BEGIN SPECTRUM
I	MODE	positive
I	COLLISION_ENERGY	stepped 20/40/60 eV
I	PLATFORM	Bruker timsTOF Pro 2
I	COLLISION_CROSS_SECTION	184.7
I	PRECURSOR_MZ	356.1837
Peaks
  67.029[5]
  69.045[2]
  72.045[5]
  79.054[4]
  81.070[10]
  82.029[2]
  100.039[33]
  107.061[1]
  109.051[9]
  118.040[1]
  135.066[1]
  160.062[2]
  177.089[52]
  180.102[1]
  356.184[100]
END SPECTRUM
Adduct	[M+H]+
Neutral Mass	355.1757
Candidate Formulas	C14H22FN7O3 (-1.1 ppm), C17H21N7O2 (+2.1 ppm), C13H26FN3O7 (+2.7 ppm), C25H22FN (+7.9 ppm), C18H30NO2PS (+8.3 ppm); 46 CHNOPSFCl formulas within 10 ppm
Formula	C17H21N7O2
Fragments	177.089 C7H9N6+; 109.051 C4H5N4+; 100.039 C4H6NO2+; 81.070 C6H9+; 79.054 C6H7+; 72.045 C3H6NO+; 67.029 C3H3N2+
Groups	imide; pyrazole; pyrimidine
Smiles	Nc1nc(NC2CCC(N3C(=O)CCC3=O)CC2)cc(-n2cccn2)n1
